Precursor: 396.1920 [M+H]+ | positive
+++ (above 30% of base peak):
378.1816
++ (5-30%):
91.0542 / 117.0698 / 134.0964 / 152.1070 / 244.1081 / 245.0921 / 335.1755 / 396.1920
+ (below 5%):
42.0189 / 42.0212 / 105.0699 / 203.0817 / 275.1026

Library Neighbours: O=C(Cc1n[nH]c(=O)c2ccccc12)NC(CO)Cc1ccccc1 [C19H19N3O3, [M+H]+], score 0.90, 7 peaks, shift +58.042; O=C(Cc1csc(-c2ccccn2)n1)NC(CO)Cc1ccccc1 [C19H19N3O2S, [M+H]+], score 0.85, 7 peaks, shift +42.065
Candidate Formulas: C12H29ClF3N7S (+0.4 ppm), C22H25N3O4 (+0.5 ppm), C16H26N7O3P (+3.2 ppm); 43 CHNOPSFCl formulas within 5 ppm
Formula: C22H25N3O4
Fragments: 378.1816 C22H24N3O3+; 134.0964 C9H12N+; 117.0698 C9H9+
Diagnostic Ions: 91.0542 = benzyl/tropylium
Rdbe: 12
Smiles: O=C(CC1NC(=O)N(CCc2ccccc2)C1=O)NC(CO)Cc1ccccc1
Instrument: Orbitrap ID-X
Collision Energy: NCE 20%
